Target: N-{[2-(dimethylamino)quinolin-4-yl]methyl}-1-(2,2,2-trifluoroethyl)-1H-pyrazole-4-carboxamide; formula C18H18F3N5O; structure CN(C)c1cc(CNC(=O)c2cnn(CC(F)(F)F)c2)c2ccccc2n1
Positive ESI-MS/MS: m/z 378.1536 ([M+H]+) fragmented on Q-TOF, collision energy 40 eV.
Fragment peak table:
129.0697 3
130.0654 6
142.0656 10
144.0812 8
156.0815 19
170.0842 15
173.1080 15
177.0275 40
185.1078 64
200.1184 10
201.1266 52
228.1131 3
378.1543 100
